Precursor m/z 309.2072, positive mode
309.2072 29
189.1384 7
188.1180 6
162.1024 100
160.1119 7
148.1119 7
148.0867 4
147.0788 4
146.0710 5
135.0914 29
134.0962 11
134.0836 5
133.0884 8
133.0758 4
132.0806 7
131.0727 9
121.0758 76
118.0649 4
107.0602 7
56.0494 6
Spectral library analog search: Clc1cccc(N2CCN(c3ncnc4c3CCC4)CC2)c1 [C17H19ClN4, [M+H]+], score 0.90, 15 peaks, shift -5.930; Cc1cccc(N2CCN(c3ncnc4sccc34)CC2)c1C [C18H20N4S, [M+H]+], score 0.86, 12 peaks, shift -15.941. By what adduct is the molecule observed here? [M+H]+. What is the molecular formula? C19H24N4. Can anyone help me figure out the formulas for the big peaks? 162.1024 C9H12N3+, 134.0962 C9H12N+, 133.0884 C9H11N+, 131.0727 C9H9N+, 121.0758 C7H9N2+. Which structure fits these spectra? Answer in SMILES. C1CCc2c1ncnc2N1CCN(c2cccc(C)c2C)CC1. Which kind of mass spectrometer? Orbitrap ID-X. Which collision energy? NCE 60.
